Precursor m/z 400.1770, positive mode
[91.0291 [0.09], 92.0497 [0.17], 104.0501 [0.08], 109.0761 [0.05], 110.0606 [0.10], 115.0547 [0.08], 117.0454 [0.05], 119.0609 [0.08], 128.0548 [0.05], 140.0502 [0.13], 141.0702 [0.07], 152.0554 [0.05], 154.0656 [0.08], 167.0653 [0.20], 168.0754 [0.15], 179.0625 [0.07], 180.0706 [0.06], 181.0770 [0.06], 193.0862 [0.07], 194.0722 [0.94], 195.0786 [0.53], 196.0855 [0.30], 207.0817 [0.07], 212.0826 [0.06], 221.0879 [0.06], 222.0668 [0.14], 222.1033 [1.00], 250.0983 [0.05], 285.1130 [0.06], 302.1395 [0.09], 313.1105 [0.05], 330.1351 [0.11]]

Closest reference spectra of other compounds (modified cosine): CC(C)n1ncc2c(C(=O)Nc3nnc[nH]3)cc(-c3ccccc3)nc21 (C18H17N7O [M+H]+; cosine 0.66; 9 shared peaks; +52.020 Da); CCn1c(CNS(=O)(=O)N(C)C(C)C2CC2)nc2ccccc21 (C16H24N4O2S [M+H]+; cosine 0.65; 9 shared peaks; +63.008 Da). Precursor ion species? [M+H]+. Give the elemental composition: C23H21N5O2. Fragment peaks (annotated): 330.1351 C19H16N5O+, 302.1395 C18H16N5+, 222.1033 C14H12N3+, 222.0668 C13H8N3O+, 194.0722 C12H8N3+, 119.0609 C7H7N2+, 104.0501 C7H6N+, 92.0497 C6H6N+. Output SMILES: CCn1ncc2c(C(=O)Nc3cccc(NC(C)=O)c3)cc(-c3ccccc3)nc21. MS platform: Bruker timsTOF Pro 2. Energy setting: 60 eV. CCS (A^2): 190.5.
